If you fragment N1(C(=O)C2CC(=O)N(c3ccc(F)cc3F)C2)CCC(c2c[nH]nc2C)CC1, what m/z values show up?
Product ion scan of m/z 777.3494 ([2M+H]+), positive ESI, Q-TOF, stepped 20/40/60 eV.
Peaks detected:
389.1779[100%] = C20H23F2N4O2+; 248.1391[33%] = C13H18N3O2+; 142.0462[12%] = C7H6F2N+; 96.0469[4%]; 166.1326[2%] = C9H16N3+
